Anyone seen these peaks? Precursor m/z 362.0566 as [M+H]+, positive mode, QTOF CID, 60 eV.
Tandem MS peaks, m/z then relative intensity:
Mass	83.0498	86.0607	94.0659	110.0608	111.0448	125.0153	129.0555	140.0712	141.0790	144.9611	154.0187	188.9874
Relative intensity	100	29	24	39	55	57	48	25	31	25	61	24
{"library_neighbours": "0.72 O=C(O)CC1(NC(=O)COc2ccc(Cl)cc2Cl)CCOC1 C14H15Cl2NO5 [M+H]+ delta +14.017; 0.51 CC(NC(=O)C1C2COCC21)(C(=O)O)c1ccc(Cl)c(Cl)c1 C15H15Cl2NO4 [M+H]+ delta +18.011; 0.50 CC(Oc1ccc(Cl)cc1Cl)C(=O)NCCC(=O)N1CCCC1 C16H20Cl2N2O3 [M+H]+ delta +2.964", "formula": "C15H17Cl2NO5", "fragments": "125.0153 C7H6Cl+, 111.0448 C6H7O2+, 83.0498 C5H7O+", "smiles": "CC(Oc1ccc(Cl)cc1Cl)C(=O)NC1(CC(=O)O)CCOC1"}
